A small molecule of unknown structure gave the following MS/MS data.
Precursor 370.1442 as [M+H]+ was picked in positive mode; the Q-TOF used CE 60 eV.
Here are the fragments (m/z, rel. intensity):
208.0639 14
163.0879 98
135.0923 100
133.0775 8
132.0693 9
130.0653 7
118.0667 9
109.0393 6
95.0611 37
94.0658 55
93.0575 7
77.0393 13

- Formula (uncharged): C19H20ClN5O
- Propose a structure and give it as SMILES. Cc1[nH]nc(NC(=O)C2CCn3c(cnc3C)C2)c1-c1ccc(Cl)cc1
- What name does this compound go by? N-[4-(4-chlorophenyl)-5-methyl-1H-pyrazol-3-yl]-3-methyl-5H,6H,7H,8H-imidazo[1,5-a]pyridine-7-carboxamide
